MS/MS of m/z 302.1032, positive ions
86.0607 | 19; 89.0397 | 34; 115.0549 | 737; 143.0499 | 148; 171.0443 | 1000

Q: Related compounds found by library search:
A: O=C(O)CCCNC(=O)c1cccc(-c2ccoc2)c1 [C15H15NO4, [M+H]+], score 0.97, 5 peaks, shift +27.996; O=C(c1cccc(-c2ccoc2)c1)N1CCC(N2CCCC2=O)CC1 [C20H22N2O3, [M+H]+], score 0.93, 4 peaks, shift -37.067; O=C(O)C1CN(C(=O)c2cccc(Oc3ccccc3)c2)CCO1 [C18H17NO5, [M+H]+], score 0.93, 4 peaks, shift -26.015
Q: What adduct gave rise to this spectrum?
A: [M+H]+
Q: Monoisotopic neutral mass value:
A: 301.0950
Q: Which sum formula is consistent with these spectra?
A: C16H15NO5
Q: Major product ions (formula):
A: 171.0443 C11H7O2+, 143.0499 C10H7O+, 115.0549 C9H7+, 89.0397 C7H5+
Q: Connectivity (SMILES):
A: O=C(O)C1COCCN1C(=O)c1cccc(-c2ccoc2)c1
Q: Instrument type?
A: Bruker timsTOF Pro 2
Q: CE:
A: 20/40/60 eV combined
Q: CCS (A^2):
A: 251.4
